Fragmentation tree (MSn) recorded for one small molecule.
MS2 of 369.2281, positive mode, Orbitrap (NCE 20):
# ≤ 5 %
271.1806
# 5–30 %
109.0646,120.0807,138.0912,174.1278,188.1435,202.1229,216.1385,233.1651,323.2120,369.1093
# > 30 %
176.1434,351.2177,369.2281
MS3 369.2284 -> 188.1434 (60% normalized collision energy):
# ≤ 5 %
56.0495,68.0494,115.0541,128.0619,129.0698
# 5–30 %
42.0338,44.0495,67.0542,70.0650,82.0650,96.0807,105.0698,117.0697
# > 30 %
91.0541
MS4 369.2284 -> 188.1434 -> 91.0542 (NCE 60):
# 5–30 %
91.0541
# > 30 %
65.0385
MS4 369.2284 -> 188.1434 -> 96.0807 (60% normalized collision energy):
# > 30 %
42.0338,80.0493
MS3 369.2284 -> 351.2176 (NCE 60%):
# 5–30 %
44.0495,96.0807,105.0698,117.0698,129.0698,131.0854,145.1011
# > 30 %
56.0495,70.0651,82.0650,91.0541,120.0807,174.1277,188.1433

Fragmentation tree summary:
C21H29N4O2+ -(C8H11N3O2)-> C13H18N+ -(C6H11N)-> C7H7+
C21H29N4O2+ -(C8H11N3O2)-> C13H18N+ -(C7H8)-> C6H10N+
C21H29N4O2+ -(H2O)-> C21H27N4O+
Adduct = [M+H]+
Formula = C21H28N4O2
Smiles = C1(Cc2ccccc2)CCN(C(=O)Cn2cc(CC3(O)CCC3)nn2)CC1
